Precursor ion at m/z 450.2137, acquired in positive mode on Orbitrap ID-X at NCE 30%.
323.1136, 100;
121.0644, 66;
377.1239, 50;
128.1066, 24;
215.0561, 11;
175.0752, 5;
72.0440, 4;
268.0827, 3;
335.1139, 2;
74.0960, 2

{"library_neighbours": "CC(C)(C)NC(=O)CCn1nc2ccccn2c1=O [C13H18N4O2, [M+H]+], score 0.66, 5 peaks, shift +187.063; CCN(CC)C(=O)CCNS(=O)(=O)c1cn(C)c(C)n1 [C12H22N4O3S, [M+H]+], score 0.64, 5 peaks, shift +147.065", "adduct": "[M+H]+", "formula": "C24H27N5O4", "fragments": "377.1239 C20H17N4O4+, 323.1136 C17H15N4O3+, 121.0644 C8H9O+", "rdbe": "14", "smiles": "CCC(C)NC(=O)CCn1c(=O)c2ccccc2n2c(=O)n(Cc3cccc(OC)c3)nc12"}
